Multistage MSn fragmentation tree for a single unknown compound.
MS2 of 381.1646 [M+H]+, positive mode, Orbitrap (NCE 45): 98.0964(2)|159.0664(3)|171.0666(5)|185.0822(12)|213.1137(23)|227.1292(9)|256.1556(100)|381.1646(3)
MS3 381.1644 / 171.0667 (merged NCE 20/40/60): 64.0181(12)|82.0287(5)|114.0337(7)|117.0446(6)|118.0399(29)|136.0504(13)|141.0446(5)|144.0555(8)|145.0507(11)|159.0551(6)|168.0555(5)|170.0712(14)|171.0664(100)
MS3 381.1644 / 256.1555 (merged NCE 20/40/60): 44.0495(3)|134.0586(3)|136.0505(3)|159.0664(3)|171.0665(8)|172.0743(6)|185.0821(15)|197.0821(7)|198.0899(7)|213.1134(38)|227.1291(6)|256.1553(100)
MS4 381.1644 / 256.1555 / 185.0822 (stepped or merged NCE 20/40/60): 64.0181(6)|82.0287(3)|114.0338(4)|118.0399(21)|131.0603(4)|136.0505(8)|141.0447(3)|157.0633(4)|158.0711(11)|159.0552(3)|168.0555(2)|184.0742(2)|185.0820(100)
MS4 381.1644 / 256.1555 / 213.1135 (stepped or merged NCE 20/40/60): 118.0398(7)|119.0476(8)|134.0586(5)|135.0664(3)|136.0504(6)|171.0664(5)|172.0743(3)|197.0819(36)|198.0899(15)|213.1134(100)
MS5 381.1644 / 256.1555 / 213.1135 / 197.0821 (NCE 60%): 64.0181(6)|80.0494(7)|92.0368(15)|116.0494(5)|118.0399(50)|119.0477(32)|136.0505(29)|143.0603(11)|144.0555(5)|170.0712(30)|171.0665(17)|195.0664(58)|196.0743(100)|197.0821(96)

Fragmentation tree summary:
C17H20F3N6O+, minus C8H13F3N2O gives C9H7N4+
C17H20F3N6O+, minus C3H2F3NO gives C14H18N5+, minus C4H9N gives C10H9N4+
C17H20F3N6O+, minus C3H2F3NO gives C14H18N5+, minus C2H5N gives C12H13N4+, minus CH4 gives C11H9N4+
Q: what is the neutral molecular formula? C17H19F3N6O. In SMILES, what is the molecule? CCC1CN(C(=O)NCC(F)(F)F)CC1c1cnc2cnc3[nH]ccc3n12. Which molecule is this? Upadacitinib.
